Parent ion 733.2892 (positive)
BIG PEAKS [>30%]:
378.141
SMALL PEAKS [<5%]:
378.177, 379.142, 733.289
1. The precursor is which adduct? [2M+Na]+
2. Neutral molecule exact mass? 355.1508
3. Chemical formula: C17H20F3N3O2
4. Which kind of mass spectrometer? Bruker timsTOF Pro 2
5. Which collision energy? stepped 20/40/60 eV
6. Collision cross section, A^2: 263.2
